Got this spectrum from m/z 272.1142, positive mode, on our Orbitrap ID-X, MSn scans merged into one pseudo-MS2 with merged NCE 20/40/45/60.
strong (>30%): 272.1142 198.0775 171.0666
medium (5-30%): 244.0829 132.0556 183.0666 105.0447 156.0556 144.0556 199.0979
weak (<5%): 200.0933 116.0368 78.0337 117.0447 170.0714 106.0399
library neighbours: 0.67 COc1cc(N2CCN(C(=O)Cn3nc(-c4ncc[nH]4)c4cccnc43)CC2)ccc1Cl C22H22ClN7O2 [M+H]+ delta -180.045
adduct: [M+H]+
neutral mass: 271.1069
formula: C13H13N5O2
precursor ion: C13H14N5O2+
fragments: 244.0829 C11H10N5O2+, 200.0933 C10H10N5+, 198.0775 C10H8N5+, 183.0666 C10H7N4+, 78.0337 C5H4N+
smiles: CCn1ncc(-c2ccnc3cc(C(=O)O)nn23)c1C
